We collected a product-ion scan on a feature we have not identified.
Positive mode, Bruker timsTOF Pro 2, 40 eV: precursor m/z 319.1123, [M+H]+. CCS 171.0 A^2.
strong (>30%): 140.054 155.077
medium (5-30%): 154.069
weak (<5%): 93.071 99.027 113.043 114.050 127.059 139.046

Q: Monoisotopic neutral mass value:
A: 318.1038
Q: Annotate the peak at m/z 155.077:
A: C8H13NS+
Q: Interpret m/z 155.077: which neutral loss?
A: C8H6NO3
Q: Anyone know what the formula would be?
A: C16H18N2O3S
Q: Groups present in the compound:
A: lactam, benzene ring, thiazole
Q: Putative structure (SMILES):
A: CC(C)(C)c1csc(COc2cccc3c2NC(=O)CO3)n1
Q: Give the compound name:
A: 5-[(4-tert-butyl-1,3-thiazol-2-yl)methoxy]-3,4-dihydro-2H-1,4-benzoxazin-3-one
